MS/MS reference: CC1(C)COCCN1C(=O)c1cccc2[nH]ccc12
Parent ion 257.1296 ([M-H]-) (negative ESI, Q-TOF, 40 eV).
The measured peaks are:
strong (>30%): 115.0433 116.0508 185.0720 257.1303
medium (5-30%): 129.0585 160.0404 183.0564 201.0671
